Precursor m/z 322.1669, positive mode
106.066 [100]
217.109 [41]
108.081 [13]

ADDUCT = [M+H]+
NEUTRAL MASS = 321.1590
FORMULA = C18H19N5O
FRAGMENTS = 217.109 C11H13N4O+, 108.081 C7H10N+, 106.066 C7H8N+
SMILES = Cc1ccc(NC(=O)Nc2ccn(CCc3ccncc3)n2)cc1
INSTRUMENT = Bruker timsTOF Pro 2
COLLISION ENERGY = 20 eV
CCS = 177.5
